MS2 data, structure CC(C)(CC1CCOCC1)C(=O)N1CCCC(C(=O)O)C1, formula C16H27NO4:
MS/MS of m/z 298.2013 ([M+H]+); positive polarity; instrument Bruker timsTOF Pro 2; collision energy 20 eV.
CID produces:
Ion m/z:
81.0704,97.1013,112.0761,123.1174,130.0868,141.1279,151.1121,298.2018
Abund:
3,4,10,7,12,100,2,26
